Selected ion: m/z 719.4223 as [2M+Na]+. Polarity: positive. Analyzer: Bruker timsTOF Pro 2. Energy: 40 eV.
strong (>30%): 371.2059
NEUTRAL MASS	348.2161
FORMULA	C18H28N4O3
FRAGMENTS	371.2059 C18H28N4NaO3+
